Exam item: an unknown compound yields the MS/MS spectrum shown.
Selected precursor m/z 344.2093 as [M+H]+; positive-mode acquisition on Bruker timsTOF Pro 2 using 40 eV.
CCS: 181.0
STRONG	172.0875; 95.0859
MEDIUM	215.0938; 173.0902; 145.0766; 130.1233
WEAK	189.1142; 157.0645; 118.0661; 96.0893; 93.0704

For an [M+H]+ ion, the uncharged species has mass 344.2093 - 1.0073 = 343.2020 Da.
27 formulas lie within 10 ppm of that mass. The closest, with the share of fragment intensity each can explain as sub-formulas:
C15H26FN5O3 +0.2 ppm, 97%
C9H27FN9O2P +3.2 ppm, 91%
C18H25N5O2 +3.5 ppm, 99%
C23H25N3 -8.2 ppm, 77%
Rather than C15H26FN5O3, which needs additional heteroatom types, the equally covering C18H25N5O2 is selected (+3.5 ppm, RDBE 9).
My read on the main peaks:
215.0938 C11H11N4O+, loss of C7H15NO
172.0875 C10H10N3+, loss of C8H16N2O2
145.0766 C9H9N2+, loss of C9H17N3O2
130.1233 C7H16NO+, loss of C11H10N4O
95.0859 C7H11+, loss of C11H15N5O2
Fragment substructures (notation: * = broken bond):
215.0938 *C(=O)NC(C)c1cccc(-n2cncn2)c1
172.0875 *C(C)c1cccc(-n2cncn2)c1
130.1233 *NC1CCCCC1CO
95.0859 *CC1CCCCC1*
Result: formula C18H25N5O2, SMILES CC(NC(=O)NC1CCCCC1CO)c1cccc(-n2cncn2)c1
